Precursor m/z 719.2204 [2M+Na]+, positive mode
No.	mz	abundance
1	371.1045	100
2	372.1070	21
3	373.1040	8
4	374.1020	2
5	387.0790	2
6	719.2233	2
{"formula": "C17H20N2O4S", "instrument": "Bruker timsTOF Pro 2", "collision_energy": "20 eV", "ccs": "259.7"}
